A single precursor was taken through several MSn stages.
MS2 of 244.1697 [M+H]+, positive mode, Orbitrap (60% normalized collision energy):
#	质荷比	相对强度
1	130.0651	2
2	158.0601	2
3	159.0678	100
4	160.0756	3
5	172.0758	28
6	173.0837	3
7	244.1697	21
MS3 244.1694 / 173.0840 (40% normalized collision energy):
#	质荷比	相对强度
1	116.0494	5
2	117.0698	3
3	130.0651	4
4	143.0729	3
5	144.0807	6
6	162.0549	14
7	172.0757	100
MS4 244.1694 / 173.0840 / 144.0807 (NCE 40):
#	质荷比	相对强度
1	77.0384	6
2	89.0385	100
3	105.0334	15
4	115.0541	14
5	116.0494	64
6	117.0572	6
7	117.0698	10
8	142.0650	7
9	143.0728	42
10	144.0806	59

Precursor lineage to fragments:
C16H22NO+, minus C5H11 gives C11H11NO+, minus CHO gives C10H10N+
Molecular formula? C16H21NO
Structural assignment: C(CC)CCCCc1cc(=O)c2ccccc2[nH]1
Identify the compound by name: 2-heptylquinolin-4(1H)-one
Isolated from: Ruta graveolens, Pseudomonas aeruginosa
